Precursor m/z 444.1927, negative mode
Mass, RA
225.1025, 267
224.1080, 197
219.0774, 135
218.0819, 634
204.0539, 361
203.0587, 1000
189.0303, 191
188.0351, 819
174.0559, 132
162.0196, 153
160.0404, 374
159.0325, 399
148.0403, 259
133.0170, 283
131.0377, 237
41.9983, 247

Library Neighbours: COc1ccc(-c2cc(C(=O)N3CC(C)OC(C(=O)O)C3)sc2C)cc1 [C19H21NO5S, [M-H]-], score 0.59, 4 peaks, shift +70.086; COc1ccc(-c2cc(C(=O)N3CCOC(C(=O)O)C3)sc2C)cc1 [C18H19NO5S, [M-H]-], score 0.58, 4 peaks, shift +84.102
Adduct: [M-H]-
Candidate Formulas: C26H27N3O4 (-0.4 ppm), C16H33F2N5O3S2 (+1.5 ppm), C19H24F5N7 (-3.1 ppm), C24H32NO5P (-4.1 ppm); 74 CHNOPSFCl formulas within 5 ppm
Formula: C26H27N3O4
Smiles: COc1ccc(N2CC(NC(=O)NC(c3ccccc3)c3ccccc3)CC2=O)cc1OC
Instrument: Orbitrap ID-X, MSn scans merged into one pseudo-MS2
Collision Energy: merged NCE 20/30/40/60
